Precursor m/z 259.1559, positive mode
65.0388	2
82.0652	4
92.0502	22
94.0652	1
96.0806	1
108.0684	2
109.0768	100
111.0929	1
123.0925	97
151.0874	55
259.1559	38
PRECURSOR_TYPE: [M+H]+. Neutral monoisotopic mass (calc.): 258.1481. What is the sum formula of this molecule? C14H18N4O. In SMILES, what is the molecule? c1(NC(=O)Cc2c(C)nn(C)c2C)cc(C)ccn1. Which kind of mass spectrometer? Bruker timsTOF Pro 2. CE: stepped 20/40/60 eV. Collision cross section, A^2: 162.3.
